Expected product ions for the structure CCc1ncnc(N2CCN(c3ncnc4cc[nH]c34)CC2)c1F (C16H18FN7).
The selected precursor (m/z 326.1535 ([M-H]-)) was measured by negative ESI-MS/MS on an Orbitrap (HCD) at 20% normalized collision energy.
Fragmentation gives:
| MZ | Intensity | annotation |
| :-: | :-: | :-: |
| 326.1539 | 100 | C16H17FN7- |
| 185.0836 | 13 | C10H9N4- |
| 159.0680 | 11 | C8H7N4- |
| 140.0633 | 25 | C6H7FN3- |
